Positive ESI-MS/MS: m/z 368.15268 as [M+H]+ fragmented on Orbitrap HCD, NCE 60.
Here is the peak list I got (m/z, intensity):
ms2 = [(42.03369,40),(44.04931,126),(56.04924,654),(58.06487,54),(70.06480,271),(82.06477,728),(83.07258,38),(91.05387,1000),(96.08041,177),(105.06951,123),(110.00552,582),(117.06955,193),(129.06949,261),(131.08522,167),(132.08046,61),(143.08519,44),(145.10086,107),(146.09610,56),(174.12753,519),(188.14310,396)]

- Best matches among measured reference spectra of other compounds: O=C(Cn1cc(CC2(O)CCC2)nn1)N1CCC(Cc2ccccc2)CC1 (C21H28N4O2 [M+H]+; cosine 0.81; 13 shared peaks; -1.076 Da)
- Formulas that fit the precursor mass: C18H25NO5S (+0.2 ppm), C19H21N5OS (-3.5 ppm), C11H23ClFN9S (-4.3 ppm); 38 CHNOPSFCl formulas within 5 ppm
- What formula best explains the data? C19H21N5OS
- Proposed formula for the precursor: C19H22N5OS+
- Which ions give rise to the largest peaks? 188.14310 C13H18N+, 174.12753 C12H16N+, 129.06949 C10H9+, 117.06955 C9H9+, 91.05387 C7H7+, 82.06477 C5H8N+, 70.06480 C4H8N+, 56.04924 C3H6N+
- Translate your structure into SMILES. c1cccc(CC2CCN(C(=O)Cn3nnnc3-c3ccsc3)CC2)c1
